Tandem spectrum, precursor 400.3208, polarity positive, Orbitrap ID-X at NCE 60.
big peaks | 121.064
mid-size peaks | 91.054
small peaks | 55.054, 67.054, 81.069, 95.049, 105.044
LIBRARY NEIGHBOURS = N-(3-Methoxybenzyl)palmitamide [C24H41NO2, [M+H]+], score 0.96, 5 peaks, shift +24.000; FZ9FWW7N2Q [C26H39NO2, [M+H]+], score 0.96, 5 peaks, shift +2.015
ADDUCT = [M+H]+
NEUTRAL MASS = 399.3137
FORMULA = C26H41NO2
FRAGMENTS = 121.064 C8H9O+, 95.049 C6H7O+, 91.054 C7H7+
RDBE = 7
CLASS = Phenol ethers
NAME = (9Z,12Z)-N-(3-Methoxybenzyl)Octadeca-9,12-Dienamide
SMILES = C(CCCCCC=CCC=CCCCCC)CC(=O)NCc1cccc(OC)c1
REPORTED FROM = Lepidium meyenii
